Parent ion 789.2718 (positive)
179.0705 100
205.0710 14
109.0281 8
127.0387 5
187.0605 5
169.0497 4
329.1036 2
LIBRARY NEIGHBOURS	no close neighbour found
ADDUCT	[M+NH4]+
FORMULA	C37H41NO17
RDBE	18
CLASS	Phenylpropanoids and polyketides > Tannins > Hydrolyzable tannins
SMILES	COc1cc(C)c(C(=O)Oc2cc(C)c(C(=O)Oc3cc(C)c(C(=O)NC(C)C(=O)O)c(O)c3)c(OC3OC(CO)C(O)C(O)C3OC(C)=O)c2)c(OC)c1
NAME	Amidepsine H
INSTRUMENT	Orbitrap ID-X
COLLISION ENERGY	NCE 20
